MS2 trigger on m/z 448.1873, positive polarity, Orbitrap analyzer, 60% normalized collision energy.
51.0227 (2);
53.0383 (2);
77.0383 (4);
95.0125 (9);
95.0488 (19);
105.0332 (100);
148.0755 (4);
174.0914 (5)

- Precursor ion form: [M+H]+
- Formula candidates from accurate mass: C25H25N3O5 (+1.3 ppm), C16H35FN3O4PS2 (+2.1 ppm), C13H28F3N9OS2 (-2.3 ppm); 89 CHNOPSFCl formulas within 5 ppm
- Candidate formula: C25H25N3O5
- Write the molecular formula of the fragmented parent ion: C25H26N3O5+
- Product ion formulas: 174.0914 C11H12NO+; 148.0755 C9H10NO+; 105.0332 C7H5O+; 95.0125 C5H3O2+; 77.0383 C6H5+
- Peaks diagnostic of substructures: 105.0332 = benzoyl; 77.0383 = phenyl
- Annotated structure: CCOC(=O)c1ccc(N2CCN(C(=O)c3ccccc3)CC2)c(NC(=O)c2ccco2)c1
